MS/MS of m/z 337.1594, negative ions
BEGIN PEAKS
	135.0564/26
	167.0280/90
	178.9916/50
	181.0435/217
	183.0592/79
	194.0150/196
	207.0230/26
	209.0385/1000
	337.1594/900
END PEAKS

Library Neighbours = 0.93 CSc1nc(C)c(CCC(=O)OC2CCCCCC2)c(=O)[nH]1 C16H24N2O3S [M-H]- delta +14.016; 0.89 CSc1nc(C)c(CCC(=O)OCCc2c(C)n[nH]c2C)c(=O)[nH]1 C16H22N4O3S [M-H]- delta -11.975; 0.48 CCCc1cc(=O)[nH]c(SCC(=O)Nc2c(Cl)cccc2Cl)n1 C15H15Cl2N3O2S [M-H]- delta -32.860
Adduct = [M-H]-
Candidate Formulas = C17H26N2O3S (+0.8 ppm), C18H19FN6 (+3.4 ppm), C13H25F2N4O2P (-4.9 ppm), C13H26N2O8 (-6.6 ppm); 43 CHNOPSFCl formulas within 10 ppm
Formula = C17H26N2O3S
Fragments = 209.0385 C9H9N2O2S-; 194.0150 C8H6N2O2S-; 183.0592 C8H11N2OS-; 181.0435 C8H9N2OS-; 167.0280 C7H7N2OS-
Name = cyclooctyl 3-[4-methyl-2-(methylsulfanyl)-6-oxo-1,6-dihydropyrimidin-5-yl]propanoate
Smiles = CSc1nc(C)c(CCC(=O)OC2CCCCCCC2)c(=O)[nH]1
Instrument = Bruker timsTOF Pro 2
Collision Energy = stepped 20/40/60 eV
Ccs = 180.7
